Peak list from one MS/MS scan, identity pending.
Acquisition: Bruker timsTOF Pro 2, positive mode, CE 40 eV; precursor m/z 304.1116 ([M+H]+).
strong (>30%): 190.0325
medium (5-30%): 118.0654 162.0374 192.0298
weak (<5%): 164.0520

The [M+H]+ assignment implies a neutral mass of 304.1116 - 1.0073 = 303.1043 Da.
Mass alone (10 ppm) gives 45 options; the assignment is C15H17N3O2S, error +0.6 ppm, RDBE 9.
Breaking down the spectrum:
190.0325 C10H8NOS+, loss of C5H10N2O
162.0374 C9H8NS+, loss of C6H10N2O2
Confirmed: Cc1ccnc2sc(C(=O)NCC3CCC(=O)N3)c(C)c12 (C15H17N3O2S).
